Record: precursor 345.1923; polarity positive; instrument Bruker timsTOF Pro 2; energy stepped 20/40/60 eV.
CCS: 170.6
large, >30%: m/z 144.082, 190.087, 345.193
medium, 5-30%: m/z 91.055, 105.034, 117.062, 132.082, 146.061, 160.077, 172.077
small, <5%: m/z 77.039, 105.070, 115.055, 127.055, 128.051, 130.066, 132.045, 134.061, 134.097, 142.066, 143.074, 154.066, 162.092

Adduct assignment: [M+H]+
Possible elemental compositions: C9H26FN8O3P (+0.2 ppm), C18H24N4O3 (+0.5 ppm), C15H28ClF3N2O (+2.3 ppm), C17H29ClN2O3 (-4.8 ppm), C13H30FN2O5P (-7.6 ppm); 44 CHNOPSFCl formulas within 10 ppm
What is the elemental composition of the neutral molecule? C18H24N4O3
Which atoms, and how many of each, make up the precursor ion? C18H25N4O3+
What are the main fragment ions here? 190.087 C11H12NO2+, 160.077 C10H10NO+, 146.061 C9H8NO+, 144.082 C10H10N+, 132.082 C9H10N+
Going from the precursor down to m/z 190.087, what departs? C7H13N3O
What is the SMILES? CN1C(=O)NC2CN(C(=O)c3ccccc3N3CCOCC3)CCC21
